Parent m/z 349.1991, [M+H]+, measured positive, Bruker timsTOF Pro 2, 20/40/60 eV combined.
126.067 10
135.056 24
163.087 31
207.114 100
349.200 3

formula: C16H24N6O3
fragments: 207.114 C11H15N2O2+; 163.087 C9H11N2O+; 135.056 C7H7N2O+
rdbe: 8
smiles: CCn1nc(C(=O)NCc2nc(N(C)C)no2)c2c1C(C)OC(C)C2
